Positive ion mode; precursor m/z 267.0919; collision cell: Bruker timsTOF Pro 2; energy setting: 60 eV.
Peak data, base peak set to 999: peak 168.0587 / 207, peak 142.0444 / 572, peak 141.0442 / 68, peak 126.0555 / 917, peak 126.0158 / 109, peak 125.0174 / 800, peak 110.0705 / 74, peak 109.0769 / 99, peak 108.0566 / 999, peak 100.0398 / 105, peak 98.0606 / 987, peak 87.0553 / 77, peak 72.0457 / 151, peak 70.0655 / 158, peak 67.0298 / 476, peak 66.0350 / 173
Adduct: [M+H]+
Formula: C11H14N4O2S
Smiles: Cc1cc(N)nc(SCCN2C(=O)CCC2=O)n1
